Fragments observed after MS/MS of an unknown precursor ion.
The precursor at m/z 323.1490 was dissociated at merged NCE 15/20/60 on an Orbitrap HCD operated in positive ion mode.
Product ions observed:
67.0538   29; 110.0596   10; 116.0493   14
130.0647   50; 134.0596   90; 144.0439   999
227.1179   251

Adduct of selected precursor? [M+H]+
What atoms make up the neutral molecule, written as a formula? C18H18N4O2
Top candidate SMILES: O=C(c1ccc2[nH]ccc2c1)N1CCC(Oc2cccnn2)CC1
